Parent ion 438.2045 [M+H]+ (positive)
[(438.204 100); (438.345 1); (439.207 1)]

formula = C22H24FN7O2
instrument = Orbitrap ID-X
collision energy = NCE 20
